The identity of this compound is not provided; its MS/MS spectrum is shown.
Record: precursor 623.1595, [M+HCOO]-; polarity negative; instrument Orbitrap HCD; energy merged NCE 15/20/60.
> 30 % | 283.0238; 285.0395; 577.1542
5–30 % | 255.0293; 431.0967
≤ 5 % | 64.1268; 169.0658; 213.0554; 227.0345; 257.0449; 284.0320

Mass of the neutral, [M+HCOO]- basis: 623.1595 - 44.9982 = 578.1613 Da
Neutral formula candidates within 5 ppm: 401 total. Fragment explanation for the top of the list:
C29H24F2N4O7 0.0 ppm, 99%
C31H30O9S +0.4 ppm, 99%
C27H30O14 -3.9 ppm, 99%
Equal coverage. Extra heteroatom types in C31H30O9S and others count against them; C27H30O14 stands (-3.9 ppm, RDBE 13).
Peak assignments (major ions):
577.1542 C27H29O14-, loss of formic acid from the adduct (CH2O2)
431.0967 C21H19O10-, loss of C7H12O6
285.0395 C15H9O6-, loss of C13H22O10
284.0320 C15H8O6-, loss of C13H23O10
283.0238 C15H7O6-, loss of C13H24O10
257.0449 C14H9O5-, loss of C14H22O11
255.0293 C14H7O5-, loss of C14H24O11
Here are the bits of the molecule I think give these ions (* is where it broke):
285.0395 *Oc1cc(O)c2c(=O)c(O*)c(-c3ccc(O)cc3)oc2c1
284.0320 *Oc1cc(O)c2c(=O)c(O*)c(-c3ccc(O)cc3)oc2c1
283.0238 *Oc1cc(O)c2c(=O)c(O*)c(-c3ccc(O)cc3)oc2c1
State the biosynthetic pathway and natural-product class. Shikimates and Phenylpropanoids / Flavonoids / Flavonols
Reported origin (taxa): Arabidopsis thaliana, Chenopodiastrum murale, Justicia spicigera, among others
Here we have Kaempferitrin, C27H30O14, whose SMILES is CC1OC(Oc2cc(O)c3c(=O)c(OC4OC(C)C(O)C(O)C4O)c(-c4ccc(O)cc4)oc3c2)C(O)C(O)C1O.
